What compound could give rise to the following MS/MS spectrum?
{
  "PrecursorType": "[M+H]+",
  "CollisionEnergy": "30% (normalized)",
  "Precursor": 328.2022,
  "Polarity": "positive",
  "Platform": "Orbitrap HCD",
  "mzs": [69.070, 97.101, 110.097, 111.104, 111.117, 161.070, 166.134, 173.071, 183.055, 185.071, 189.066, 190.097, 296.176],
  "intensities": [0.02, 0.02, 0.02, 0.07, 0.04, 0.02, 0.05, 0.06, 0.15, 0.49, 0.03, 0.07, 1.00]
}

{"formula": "C19H25N3O2", "smiles": "COCc1c(C(=O)N2CC(C)CC(C)C2)cnn1-c1ccccc1"}
